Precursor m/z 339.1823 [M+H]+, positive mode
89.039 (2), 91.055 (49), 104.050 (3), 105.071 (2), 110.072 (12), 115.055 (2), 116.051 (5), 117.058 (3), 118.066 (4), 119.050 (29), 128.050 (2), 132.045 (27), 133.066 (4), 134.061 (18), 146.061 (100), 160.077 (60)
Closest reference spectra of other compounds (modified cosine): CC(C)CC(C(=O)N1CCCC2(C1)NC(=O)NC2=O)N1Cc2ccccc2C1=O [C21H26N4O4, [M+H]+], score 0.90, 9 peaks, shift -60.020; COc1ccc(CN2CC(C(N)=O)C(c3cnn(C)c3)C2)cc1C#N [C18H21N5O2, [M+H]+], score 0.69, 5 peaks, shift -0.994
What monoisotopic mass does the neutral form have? 338.1743
Candidate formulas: C19H22N4O2 (+2.2 ppm), C13H24F2N4O4 (-4.5 ppm), C15H28ClFN2O3 (-6.6 ppm); 38 CHNOPSFCl formulas within 10 ppm
What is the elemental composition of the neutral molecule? C19H22N4O2
Informative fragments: 91.055 = benzyl/tropylium
Functional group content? amide, lactam, benzene ring
Proposed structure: Cc1nnccc1NC(=O)C(CC(C)C)N1Cc2ccccc2C1=O
Instrument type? Bruker timsTOF Pro 2
Collision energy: 60 eV
CCS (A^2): 186.6
